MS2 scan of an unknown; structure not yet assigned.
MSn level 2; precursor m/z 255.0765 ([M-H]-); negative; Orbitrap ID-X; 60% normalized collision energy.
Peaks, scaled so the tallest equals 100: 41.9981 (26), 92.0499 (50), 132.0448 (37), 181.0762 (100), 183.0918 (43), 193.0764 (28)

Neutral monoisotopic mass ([M-H]-): 255.0765 + 1.0073 = 256.0838 Da
For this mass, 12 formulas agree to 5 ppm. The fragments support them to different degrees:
C8H13N6O2P +0.1 ppm, 75%
C7H9FN8O2 +2.1 ppm, 75%
C14H12N2O3 -4.0 ppm, 100%
Peak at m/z 183.0918: consistent with C12H11N2- from C14H12N2O3, impossible for C8H13N6O2P.
Highest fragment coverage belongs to C14H12N2O3, which deviates by -4.0 ppm and has RDBE 10.
Consistent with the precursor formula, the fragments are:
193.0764 C13H9N2-, loss of CH2O3
183.0918 C12H11N2-, loss of C2O3
181.0762 C12H9N2-, loss of C2H2O3
132.0448 C8H6NO-, loss of C6H5NO2
92.0499 C6H6N-, loss of C8H5NO3
41.9981 CNO-, loss of C13H11NO2; cyanate
Best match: 3-methyl-2-(pyridine-4-amido)benzoic acid (C14H12N2O3), SMILES Cc1cccc(C(=O)O)c1NC(=O)c1ccncc1
